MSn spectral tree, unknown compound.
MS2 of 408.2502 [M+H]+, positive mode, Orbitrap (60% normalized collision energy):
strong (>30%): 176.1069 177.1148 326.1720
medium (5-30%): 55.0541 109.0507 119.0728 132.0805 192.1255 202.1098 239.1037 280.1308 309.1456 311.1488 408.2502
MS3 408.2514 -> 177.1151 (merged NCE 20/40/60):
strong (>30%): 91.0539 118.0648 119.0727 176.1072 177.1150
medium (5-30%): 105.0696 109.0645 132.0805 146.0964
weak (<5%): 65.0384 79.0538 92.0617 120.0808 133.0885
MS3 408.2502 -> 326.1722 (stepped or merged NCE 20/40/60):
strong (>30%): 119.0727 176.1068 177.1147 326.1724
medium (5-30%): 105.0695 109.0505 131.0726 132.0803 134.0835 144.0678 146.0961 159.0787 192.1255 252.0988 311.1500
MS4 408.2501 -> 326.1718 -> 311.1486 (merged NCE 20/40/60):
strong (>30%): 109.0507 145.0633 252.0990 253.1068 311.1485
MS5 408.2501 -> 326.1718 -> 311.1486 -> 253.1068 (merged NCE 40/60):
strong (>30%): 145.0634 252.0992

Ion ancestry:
C22H30N7O+ -(C11H15N6)-> C11H15NO+
C22H30N7O+ -(C6H10)-> C16H20N7O+ -(CH3)-> C15H17N7O+ -(C3H6O)-> C12H11N7+
Proposed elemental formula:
C22H29N7O
Structure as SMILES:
Cc1cc(N2CCOCC2)ccc1Nc1nc(NC2CCCCC2)c2[nH]cnc2n1
